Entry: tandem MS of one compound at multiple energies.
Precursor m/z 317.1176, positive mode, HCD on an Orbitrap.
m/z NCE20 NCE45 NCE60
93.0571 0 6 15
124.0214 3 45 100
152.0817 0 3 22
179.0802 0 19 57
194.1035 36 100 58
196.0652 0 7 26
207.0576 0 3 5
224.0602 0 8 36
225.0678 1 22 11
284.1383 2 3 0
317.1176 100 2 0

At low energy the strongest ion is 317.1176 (C14H17N6OS+), but at high energy 124.0214 (C6H6NS+) outgrows it.
Anyone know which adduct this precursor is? [M+H]+. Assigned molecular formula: C14H16N6OS. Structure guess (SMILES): COc1nn(C)cc1-c1nnc(SCc2ccccn2)n1C.
